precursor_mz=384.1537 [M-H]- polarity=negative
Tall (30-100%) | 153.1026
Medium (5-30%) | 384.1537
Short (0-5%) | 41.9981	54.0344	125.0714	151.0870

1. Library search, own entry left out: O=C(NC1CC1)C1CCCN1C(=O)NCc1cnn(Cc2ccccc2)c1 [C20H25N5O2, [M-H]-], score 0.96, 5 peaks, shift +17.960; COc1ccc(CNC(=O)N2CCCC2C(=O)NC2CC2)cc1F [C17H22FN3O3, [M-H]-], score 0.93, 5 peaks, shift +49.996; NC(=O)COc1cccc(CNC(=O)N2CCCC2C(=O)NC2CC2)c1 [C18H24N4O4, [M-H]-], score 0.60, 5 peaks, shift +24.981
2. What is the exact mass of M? 385.1613
3. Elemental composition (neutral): C18H22F3N3O3
4. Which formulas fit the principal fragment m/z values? 153.1026 C8H13N2O-, 125.0714 C6H9N2O-, 54.0344 C3H4N-
5. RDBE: 8
6. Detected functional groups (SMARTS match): amide; urea; benzene ring; pyrrolidine; trifluoromethyl
7. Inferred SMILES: O=C(NC1CC1)C1CCCN1C(=O)NCCc1ccc(OC(F)(F)F)cc1
8. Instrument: Orbitrap ID-X
9. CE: merged NCE 15/20/60
